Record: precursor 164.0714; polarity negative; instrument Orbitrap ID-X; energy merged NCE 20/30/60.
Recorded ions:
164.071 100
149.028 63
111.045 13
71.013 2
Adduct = [M-H]-
Formula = C9H11NO2
Fragments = 111.045 C6H7O2-
Smiles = N#CC1CC2(C1)CC(C(=O)O)C2
